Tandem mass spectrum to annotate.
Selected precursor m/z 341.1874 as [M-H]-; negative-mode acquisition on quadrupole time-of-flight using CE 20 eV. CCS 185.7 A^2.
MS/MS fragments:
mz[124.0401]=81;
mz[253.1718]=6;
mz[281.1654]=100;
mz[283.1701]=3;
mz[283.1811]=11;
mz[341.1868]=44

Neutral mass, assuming [M-H]-: 341.1874 + 1.0073 = 342.1947 Da.
Accurate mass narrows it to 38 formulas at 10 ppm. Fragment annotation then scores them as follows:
C20H26N2O3 +1.0 ppm, 97%
C10H24F2N8O3 +2.1 ppm, 59%
C14H27N6O2P +4.0 ppm, 96%
C13H23FN8O2 +5.5 ppm, 96%
The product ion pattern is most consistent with C20H26N2O3 (mass error +1.0 ppm, RDBE 9).
Fragments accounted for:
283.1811 C18H23N2O-, loss of C2H2O2
281.1654 C18H21N2O-, loss of C2H4O2
253.1718 C17H21N2-, loss of C3H4O3
124.0401 C6H6NO2-, loss of C14H19NO
Structural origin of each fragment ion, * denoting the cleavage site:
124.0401 *Oc1cccnc1OC
This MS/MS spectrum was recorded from c1ccc(OCC(=O)Nc2c(C(C)C)cccc2C(C)C)c(OC)n1, which has the formula C20H26N2O3.
